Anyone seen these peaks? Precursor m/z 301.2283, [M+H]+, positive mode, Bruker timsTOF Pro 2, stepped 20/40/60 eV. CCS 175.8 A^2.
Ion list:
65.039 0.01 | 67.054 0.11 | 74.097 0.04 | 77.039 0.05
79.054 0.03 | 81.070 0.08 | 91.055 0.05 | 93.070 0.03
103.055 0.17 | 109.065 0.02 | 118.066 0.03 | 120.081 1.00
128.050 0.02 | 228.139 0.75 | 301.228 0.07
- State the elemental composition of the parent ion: C19H29N2O+
- Label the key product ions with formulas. 228.139 C15H18NO+, 120.081 C8H10N+, 103.055 C8H7+, 81.070 C6H9+, 67.054 C5H7+
- Interpret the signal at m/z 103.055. C8H7+
- Determine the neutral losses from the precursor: C4H11N (diethylamine) to 228.139
- Identify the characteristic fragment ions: 91.055 = benzyl/tropylium, 77.039 = phenyl
- Formula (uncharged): C19H28N2O
- Functional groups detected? amide; tertiary amine; benzene ring
- Putative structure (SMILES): c1ccccc1C(CNC(=O)CC1C=CCC1)N(CC)CC
